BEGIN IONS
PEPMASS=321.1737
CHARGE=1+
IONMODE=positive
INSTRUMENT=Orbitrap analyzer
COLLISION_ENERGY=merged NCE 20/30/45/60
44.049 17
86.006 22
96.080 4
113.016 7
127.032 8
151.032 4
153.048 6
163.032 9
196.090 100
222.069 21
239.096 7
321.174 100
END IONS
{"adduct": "[M+H]+", "formula": "C16H24N4OS", "fragments": "239.096 C10H15N4OS+, 222.069 C10H12N3OS+, 196.090 C9H14N3S+, 163.032 C8H7N2S+, 127.032 C5H7N2S+, 113.016 C4H5N2S+, 86.006 C3H4NS+, 44.049 C2H6N+", "smiles": "O=C(NC1CCCCC1)N1CC2CN(c3nccs3)CC2C1"}
